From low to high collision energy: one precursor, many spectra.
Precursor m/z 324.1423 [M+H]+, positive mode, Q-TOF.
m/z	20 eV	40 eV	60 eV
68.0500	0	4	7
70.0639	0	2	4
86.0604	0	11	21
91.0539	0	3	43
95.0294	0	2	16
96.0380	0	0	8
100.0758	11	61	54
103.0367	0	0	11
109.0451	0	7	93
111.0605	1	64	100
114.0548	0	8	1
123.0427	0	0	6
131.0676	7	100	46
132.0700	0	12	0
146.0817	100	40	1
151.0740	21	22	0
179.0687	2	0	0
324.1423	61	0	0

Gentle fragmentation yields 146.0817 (C6H12NO3+) as the main ion, while stronger fragmentation makes 111.0605 (C7H8F+) the main ion.
Can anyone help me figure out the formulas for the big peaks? 151.0740 C7H10F3+, 146.0817 C6H12NO3+, 131.0676 C7H9F2+, 111.0605 C7H8F+, 109.0451 C7H6F+, 103.0367 C5H5F2+, 100.0758 C5H10NO+, 91.0539 C7H7+. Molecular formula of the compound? C14H20F3NO4. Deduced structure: COC1(C(=O)O)CCN(C(=O)C2CCCC(C(F)(F)F)C2)C1.
